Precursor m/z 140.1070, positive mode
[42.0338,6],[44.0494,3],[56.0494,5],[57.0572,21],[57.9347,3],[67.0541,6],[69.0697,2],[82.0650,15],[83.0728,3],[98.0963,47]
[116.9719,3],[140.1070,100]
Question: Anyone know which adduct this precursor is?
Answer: [M+H]+
Question: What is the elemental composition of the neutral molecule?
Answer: C8H13NO
Question: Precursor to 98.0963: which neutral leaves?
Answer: C2H2O
Question: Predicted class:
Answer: Tropane alkaloids
Question: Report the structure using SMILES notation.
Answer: CN1C2CCC1CC(=O)C2
Question: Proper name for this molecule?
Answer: (1R,5S)-8-methyl-8-azabicyclo[3.2.1]octan-3-one
Question: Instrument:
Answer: Orbitrap ID-X
Question: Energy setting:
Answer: stepped or merged NCE 20/45/60
